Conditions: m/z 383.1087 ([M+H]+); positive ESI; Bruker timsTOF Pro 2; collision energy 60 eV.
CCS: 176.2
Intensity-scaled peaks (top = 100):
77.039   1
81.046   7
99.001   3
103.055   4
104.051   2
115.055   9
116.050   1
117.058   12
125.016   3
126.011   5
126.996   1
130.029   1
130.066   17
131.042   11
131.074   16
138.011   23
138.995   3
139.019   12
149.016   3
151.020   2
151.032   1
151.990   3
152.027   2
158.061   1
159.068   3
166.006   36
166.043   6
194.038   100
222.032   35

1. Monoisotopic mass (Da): 382.1008
2. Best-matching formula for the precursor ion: C17H18ClF2N4O2+
3. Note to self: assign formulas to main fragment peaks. 222.032 C11H9ClNO2+; 131.042 C5H5F2N2+
4. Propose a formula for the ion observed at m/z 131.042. C5H5F2N2+
5. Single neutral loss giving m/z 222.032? C6H9F2N3
6. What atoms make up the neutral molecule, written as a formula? C17H17ClF2N4O2
7. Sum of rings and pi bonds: 10
8. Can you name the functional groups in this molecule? amide; lactam; benzene ring; imidazole; aryl chloride
9. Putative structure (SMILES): CN(Cc1nccn1C(F)F)C(=O)c1cc(N2CCCC2=O)ccc1Cl
